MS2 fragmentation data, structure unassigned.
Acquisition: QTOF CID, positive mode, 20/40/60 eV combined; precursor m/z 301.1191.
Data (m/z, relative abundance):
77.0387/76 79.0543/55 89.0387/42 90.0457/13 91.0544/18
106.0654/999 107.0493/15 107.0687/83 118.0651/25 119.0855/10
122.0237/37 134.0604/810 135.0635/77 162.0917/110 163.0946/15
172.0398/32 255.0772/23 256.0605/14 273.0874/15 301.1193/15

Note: [M+H]+ assumed; M = 301.1191 - 1.0073 = 300.1118 Da.
Accurate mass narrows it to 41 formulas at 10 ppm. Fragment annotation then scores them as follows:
C16H16N2O4 +2.7 ppm, 92%
C11H17ClN6O2 +5.6 ppm, 92%
C9H13FN8O3 +7.9 ppm, 92%
Tie-break: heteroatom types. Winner C16H16N2O4 (+2.7 ppm, RDBE 10); runner-up C11H17ClN6O2 needs more element kinds.
Product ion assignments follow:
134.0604 C8H8NO+, loss of C8H9NO3
122.0237 C6H4NO2+, loss of C10H13NO2
106.0654 C7H8N+, loss of C9H9NO4
89.0387 C7H5+, loss of C9H12N2O4
79.0543 C6H7+, loss of C10H10N2O4
77.0387 C6H5+, loss of C10H12N2O4; phenyl
Taken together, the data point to (4-carbamoylphenyl)methyl 2-ethoxypyridine-3-carboxylate (C16H16N2O4; CCOc1ncccc1C(=O)OCc1ccc(C(N)=O)cc1).
